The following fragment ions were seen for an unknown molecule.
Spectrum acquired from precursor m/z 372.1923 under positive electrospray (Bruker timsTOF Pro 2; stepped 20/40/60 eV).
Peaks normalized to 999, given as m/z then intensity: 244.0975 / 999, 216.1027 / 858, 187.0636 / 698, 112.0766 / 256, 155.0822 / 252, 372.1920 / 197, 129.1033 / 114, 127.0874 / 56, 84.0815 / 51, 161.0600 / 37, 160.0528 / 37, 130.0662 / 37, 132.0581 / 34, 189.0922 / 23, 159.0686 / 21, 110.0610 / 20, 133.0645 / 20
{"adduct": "[M+H]+", "neutral_mass": "371.1845", "precursor_ion": "C20H26N3O4+", "fragments": "244.0975 C14H14NO3+, 216.1027 C13H14NO2+, 187.0636 C11H9NO2+", "formula": "C20H25N3O4", "smiles": "CCOc1cc2c(c3[nH]c(C(=O)N4CCC(C(N)=O)CC4)cc13)OC(C)C2"}
